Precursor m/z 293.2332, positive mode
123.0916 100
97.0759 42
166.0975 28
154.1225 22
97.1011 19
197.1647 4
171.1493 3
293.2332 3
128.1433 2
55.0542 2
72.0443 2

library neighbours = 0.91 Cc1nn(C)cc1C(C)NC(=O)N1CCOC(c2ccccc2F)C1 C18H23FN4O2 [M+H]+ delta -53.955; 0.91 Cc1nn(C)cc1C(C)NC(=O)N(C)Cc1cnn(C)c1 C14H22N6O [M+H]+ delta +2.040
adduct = [M+H]+
formula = C16H28N4O
precursor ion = C16H29N4O+
rdbe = 5
smiles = Cc1c(C(C)NC(=O)N(C)CC2CCCCC2)cnn1C
instrument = Orbitrap ID-X
collision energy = NCE 30
